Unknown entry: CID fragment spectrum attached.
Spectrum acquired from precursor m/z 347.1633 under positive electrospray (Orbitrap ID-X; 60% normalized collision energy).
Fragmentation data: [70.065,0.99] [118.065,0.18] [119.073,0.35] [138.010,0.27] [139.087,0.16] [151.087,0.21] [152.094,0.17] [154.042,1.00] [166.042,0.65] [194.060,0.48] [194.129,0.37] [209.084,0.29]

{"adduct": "[M+H]+", "formula": "C18H23ClN4O", "name": "6-{[4-(2-chlorophenyl)piperazin-1-yl]methyl}-2-(propan-2-yl)-3,4-dihydropyrimidin-4-one", "smiles": "c1(C(C)C)nc(=O)cc(CN2CCN(c3ccccc3Cl)CC2)[nH]1"}
